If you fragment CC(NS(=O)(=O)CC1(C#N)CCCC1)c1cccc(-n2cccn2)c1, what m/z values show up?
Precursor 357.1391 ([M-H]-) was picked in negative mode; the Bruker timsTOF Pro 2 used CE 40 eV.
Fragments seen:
dominant [30-100%] | 63.964 [O2S-],64.971 [HO2S-],172.045 [C7H10NO2S-]
intermediate [5-30%] | 143.062 [C9H7N2-],145.033 [C6H9O2S-],234.034 [C10H8N3O2S-],330.128 [C17H20N3O2S-],357.140 [C18H21N4O2S-]
minor [0-5%] | 77.965 [NO2S-],78.974 [HNO2S-],94.066 [C6H8N-],149.108,186.058,249.057 [C11H11N3O2S-]
